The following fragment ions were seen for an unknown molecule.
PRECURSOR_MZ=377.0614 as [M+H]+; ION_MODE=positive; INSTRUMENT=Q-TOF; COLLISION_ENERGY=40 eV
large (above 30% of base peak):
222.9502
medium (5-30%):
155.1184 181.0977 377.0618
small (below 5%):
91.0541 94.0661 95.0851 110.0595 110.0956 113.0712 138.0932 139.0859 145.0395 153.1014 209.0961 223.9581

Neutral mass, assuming [M+H]+: 377.0614 - 1.0073 = 376.0541 Da.
The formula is C16H17BrN4O2 (+1.7 ppm, RDBE 10).
Fragments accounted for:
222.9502 C8H4BrN2O+, loss of C8H14N2O
181.0977 C9H13N2O2+, loss of C7H5BrN2
155.1184 C8H15N2O+, loss of C8H3BrN2O
Give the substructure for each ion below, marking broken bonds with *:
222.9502 *C(=O)c1c[nH]c2ncc(Br)cc12
181.0977 *C(=O)N1CCC2(CC1)CNC(=O)C2
155.1184 *N1CCC2(CC1)CNC(=O)C2
Candidate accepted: C1C(=O)NCC12CCN(C(=O)c1c[nH]c3ncc(Br)cc13)CC2, C16H17BrN4O2.
